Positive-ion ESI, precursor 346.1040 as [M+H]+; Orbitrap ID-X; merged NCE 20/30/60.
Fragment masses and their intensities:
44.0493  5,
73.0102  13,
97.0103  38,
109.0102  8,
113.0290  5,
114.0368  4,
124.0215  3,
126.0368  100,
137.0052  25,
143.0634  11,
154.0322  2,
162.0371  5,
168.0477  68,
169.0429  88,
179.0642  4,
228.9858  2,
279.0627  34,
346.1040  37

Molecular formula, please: C17H19N3OS2
Connectivity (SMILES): Cc1csc(CCNC(=O)CC(c2ccsc2)n2cccc2)n1
What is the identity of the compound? EiM08-39271
